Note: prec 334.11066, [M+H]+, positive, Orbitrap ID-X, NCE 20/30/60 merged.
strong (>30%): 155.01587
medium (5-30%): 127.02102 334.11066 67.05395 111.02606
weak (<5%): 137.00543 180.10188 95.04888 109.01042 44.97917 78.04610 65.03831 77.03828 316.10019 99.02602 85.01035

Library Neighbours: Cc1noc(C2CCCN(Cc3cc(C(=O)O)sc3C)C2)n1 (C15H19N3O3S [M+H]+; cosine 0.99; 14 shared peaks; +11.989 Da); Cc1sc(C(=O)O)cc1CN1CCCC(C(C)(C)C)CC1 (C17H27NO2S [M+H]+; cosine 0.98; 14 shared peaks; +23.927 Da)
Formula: C17H19NO4S
Precursor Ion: C17H20NO4S+
Rdbe: 9
Smiles: Cc1sc(C(=O)O)cc1CN(C)CC1COc2ccccc2O1
